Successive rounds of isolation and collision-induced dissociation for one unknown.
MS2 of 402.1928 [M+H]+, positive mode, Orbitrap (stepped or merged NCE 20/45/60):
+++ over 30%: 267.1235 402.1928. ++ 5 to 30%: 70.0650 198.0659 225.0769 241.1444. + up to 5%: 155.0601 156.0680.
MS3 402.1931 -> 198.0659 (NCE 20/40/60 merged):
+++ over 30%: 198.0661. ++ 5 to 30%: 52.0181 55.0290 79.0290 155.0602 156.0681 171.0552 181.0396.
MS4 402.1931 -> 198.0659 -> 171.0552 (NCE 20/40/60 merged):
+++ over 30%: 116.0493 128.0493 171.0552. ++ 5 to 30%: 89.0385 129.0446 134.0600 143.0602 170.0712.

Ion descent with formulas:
C23H24N5O2+ -(C12H16N2O)-> C11H8N3O+ -(CHN)-> C10H7N2O+
Which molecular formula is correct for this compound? C23H23N5O2. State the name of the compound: 3-(3-ACETYLPHENYL)-1-{3-[6-(PYRROLIDIN-1-YL)PYRIDAZIN-3-YL]PHENYL}UREA. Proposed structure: CC(=O)c1cccc(NC(=O)Nc2cccc(-c3ccc(N4CCCC4)nn3)c2)c1.
